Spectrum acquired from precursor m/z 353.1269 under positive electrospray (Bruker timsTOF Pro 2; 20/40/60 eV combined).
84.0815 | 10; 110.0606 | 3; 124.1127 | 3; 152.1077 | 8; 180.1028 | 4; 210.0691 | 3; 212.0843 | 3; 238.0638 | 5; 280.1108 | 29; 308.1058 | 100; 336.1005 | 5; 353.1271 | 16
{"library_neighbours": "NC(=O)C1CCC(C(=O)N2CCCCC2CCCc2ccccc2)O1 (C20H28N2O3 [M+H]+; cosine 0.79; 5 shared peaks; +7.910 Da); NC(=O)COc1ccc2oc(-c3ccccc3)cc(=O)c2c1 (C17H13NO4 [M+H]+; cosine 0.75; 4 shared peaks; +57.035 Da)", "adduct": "[M+H]+", "neutral_mass": "352.1190", "formula": "C17H21ClN2O4", "precursor_ion": "C17H22ClN2O4+", "diagnostic_ions": "84.0815 = tetrahydropyridinium (piperidine type)", "smiles": "NC(=O)C1CCC(C(=O)N2CCC(Oc3ccccc3Cl)CC2)O1"}
